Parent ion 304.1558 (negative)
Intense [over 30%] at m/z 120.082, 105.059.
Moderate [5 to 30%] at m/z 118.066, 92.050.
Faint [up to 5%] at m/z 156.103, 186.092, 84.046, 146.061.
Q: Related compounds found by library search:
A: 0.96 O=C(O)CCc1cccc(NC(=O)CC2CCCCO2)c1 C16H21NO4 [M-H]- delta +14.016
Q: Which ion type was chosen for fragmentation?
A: [M-H]-
Q: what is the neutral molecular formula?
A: C17H23NO4
Q: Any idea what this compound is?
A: 3-{3-[2-(propan-2-yl)oxolane-3-amido]phenyl}propanoic acid
Q: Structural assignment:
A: CC(C)C1OCCC1C(=O)Nc1cccc(CCC(=O)O)c1
Q: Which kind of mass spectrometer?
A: Bruker timsTOF Pro 2
Q: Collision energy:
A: 60 eV
Q: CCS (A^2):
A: 170.6
